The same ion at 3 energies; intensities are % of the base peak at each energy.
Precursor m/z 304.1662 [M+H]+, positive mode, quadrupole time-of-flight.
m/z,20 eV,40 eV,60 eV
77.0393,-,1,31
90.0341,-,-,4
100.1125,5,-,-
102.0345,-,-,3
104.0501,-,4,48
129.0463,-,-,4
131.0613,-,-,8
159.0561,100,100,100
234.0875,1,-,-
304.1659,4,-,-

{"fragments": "159.0561 C9H7N2O+, 77.0393 C6H5+", "formula": "C16H21N3O3", "smiles": "Cn1nc(C(=O)N(CC(=O)O)CC(C)(C)C)c2ccccc21"}
